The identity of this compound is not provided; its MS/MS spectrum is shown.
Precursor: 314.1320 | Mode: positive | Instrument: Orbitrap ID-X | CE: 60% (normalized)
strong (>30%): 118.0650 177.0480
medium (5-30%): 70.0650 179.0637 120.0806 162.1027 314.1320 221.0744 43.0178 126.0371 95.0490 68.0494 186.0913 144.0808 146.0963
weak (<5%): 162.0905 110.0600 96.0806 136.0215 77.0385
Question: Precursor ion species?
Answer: [M+H]+
Question: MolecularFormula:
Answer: C17H19N3OS
Question: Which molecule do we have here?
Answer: 1-[6-methyl-1-phenyl-4-(1-pyrrolidinyl)-2-thioxo-1,2-dihydro-5-pyrimidinyl]ethanone
Question: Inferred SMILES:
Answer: CC(=O)c1c(N2CCCC2)nc(=S)n(-c2ccccc2)c1C
